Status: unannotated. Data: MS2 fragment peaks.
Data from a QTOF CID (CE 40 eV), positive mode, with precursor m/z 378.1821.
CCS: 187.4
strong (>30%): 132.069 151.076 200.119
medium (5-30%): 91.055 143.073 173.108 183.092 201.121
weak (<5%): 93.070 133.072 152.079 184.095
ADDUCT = [M+H]+
FORMULA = C22H23N3O3
SMILES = COc1cccc(OC)c1CC(=O)Nc1c2c(nn1-c1ccccc1)CCC2
